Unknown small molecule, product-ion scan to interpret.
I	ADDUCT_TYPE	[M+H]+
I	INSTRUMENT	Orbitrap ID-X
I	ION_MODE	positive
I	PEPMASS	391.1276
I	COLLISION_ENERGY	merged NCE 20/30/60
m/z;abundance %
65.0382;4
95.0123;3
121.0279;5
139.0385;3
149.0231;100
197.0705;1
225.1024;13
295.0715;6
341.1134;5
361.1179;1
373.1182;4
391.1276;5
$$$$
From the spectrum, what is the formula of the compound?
C22H18N2O5
Structure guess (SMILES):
O=C(Nc1ccc2c(c1)N(C(=O)c1ccco1)CCC2)c1ccc2c(c1)OCO2
